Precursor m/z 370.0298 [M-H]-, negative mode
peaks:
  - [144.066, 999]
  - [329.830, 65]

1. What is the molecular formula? C15H18BrNO5
2. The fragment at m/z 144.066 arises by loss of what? C9H7BrO2
3. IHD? 7
4. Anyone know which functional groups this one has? carboxylic acid; amide; methoxy; benzene ring; morpholine; aryl bromide
5. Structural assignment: COc1ccc(Br)cc1CC(=O)N1CCOC(CC(=O)O)C1
6. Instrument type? Bruker timsTOF Pro 2
7. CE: 40 eV
8. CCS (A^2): 195.4
